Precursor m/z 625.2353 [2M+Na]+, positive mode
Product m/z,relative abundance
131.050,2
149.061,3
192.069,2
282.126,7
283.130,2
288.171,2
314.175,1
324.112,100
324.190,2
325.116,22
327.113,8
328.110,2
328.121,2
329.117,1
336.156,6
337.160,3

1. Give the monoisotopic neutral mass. 301.1227
2. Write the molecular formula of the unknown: C16H16FN3O2
3. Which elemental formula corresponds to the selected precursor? C32H32F2N6NaO4+
4. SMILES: COc1cc(C(=O)N2CC(C)Cc3cccc(F)c32)ncn1
5. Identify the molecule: 8-fluoro-1-(6-methoxypyrimidine-4-carbonyl)-3-methyl-1,2,3,4-tetrahydroquinoline
6. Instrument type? Bruker timsTOF Pro 2
7. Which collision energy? 60 eV
8. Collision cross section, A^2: 252.0
